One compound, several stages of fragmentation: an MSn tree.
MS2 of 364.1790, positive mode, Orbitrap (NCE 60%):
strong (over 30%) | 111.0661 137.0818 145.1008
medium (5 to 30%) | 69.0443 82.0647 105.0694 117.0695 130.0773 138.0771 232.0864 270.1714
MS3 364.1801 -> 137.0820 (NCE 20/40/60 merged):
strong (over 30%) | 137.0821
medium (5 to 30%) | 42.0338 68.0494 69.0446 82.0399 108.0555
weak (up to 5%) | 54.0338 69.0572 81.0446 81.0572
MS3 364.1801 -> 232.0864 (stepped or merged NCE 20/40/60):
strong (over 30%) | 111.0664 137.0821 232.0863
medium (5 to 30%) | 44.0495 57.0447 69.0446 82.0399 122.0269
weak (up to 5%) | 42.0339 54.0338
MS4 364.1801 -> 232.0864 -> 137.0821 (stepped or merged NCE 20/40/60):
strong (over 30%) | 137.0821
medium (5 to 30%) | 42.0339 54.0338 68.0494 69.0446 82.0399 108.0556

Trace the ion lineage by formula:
C17H26N5O2S+ -(C11H17NO2S)-> C6H9N4+
C17H26N5O2S+ -(C10H12)-> C7H14N5O2S+ -(CH5NO2S)-> C6H9N4+
{"adduct": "[M+H]+", "formula": "C17H25N5O2S", "smiles": "c1(C)ccc(C2CCN(c3nnc(C(C)NS(C)(=O)=O)n3C)C2)cc1"}
